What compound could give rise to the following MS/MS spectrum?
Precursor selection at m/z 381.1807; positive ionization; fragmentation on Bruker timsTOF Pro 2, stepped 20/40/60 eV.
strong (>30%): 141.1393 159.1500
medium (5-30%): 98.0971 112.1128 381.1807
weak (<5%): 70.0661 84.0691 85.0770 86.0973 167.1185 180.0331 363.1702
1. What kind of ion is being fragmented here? [M+H]+
2. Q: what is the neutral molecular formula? C17H25ClN6O2
3. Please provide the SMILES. CC(C)(O)CN1CCN(C(=O)NCCc2cnc3c(Cl)cnn3c2)CC1
4. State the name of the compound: N-(2-{3-chloropyrazolo[1,5-a]pyrimidin-6-yl}ethyl)-4-(2-hydroxy-2-methylpropyl)piperazine-1-carboxamide
